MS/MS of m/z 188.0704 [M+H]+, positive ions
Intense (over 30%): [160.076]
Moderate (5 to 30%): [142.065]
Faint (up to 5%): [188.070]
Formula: C11H9NO2
Precursor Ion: C11H10NO2+
Fragments: 160.076 C10H10NO+, 142.065 C10H8N+
Smiles: Cc1ccc2nc(C(=O)O)ccc2c1
Name: 6-methylquinoline-2-carboxylic acid
Instrument: Orbitrap ID-X
Collision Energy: NCE 30%
